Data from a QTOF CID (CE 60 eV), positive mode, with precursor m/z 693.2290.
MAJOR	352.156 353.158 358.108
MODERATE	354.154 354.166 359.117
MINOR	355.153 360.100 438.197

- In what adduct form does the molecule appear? [2M+Na]+
- Suggest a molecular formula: C17H21NO4S
- SMILES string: COc1cc(S(=O)(=O)NCCc2ccccc2)c(OC)cc1C
- Name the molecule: 2,5-dimethoxy-4-methyl-N-(2-phenylethyl)benzene-1-sulfonamide
